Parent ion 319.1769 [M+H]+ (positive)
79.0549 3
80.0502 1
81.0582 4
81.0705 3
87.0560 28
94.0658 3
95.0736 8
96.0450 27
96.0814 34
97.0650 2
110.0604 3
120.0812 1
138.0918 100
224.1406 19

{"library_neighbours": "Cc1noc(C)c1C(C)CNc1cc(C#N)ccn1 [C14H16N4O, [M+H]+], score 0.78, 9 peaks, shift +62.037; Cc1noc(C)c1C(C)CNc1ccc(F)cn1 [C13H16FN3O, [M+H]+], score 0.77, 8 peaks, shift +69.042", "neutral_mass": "318.1692", "formula": "C16H22N4O3", "fragments": "224.1406 C11H18N3O2+, 138.0918 C8H12NO+, 96.0814 C6H10N+, 96.0450 C5H6NO+, 87.0560 C3H7N2O+", "name": "3-[1-(3,5-dimethyl-1,2-oxazol-4-yl)propan-2-yl]-1-[2-(pyridin-3-yloxy)ethyl]urea", "smiles": "Cc1noc(C)c1CC(C)NC(=O)NCCOc1cccnc1", "instrument": "Bruker timsTOF Pro 2", "collision_energy": "40 eV", "ccs": "166.4"}
